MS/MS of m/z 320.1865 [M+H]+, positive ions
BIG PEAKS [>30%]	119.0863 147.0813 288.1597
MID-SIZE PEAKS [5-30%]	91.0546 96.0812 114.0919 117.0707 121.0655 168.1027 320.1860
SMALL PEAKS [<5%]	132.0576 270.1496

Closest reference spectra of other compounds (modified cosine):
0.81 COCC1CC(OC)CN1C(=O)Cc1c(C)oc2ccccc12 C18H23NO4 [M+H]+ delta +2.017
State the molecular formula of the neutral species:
C18H25NO4
Which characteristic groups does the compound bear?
amide; alcohol; methoxy; benzene ring; piperidine
Structure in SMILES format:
COC1(CO)CCN(C(=O)C2CCc3cc(C)ccc3O2)CC1
MS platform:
Bruker timsTOF Pro 2
Which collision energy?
20/40/60 eV combined
CCS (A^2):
179.6
